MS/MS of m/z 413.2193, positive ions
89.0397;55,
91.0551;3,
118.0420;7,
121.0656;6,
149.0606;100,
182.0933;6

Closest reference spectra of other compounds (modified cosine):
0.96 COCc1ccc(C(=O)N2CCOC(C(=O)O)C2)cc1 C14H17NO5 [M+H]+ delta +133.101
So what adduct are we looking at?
[M+H]+
Empirical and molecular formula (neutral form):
C22H28N4O4
Formula, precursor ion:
C22H29N4O4+
Propose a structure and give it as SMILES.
COCc1ccc(C(=O)N2CCCC(n3ncc(N4CCOCC4)cc3=O)C2)cc1
Instrument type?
Bruker timsTOF Pro 2
Energy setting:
60 eV
Collision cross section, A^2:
207.2
